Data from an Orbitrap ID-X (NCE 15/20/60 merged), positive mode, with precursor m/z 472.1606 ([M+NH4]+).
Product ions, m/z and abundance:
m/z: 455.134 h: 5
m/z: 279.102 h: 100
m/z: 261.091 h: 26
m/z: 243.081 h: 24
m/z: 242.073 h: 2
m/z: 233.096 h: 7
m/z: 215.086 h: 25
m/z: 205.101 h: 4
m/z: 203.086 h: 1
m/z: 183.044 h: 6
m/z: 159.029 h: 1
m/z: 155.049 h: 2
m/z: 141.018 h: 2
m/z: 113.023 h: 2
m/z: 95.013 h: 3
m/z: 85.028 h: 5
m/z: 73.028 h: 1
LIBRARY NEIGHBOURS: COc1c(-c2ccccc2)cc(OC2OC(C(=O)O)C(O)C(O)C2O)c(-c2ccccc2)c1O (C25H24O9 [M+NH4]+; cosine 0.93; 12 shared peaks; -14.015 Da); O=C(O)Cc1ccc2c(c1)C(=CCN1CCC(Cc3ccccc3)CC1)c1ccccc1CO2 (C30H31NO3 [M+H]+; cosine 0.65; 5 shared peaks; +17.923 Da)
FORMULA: C24H22O9
SMILES: O=C(O)C1OC(Oc2c(-c3ccccc3)cc(O)c(-c3ccccc3)c2O)C(O)C(O)C1O
NAME: Echoside C
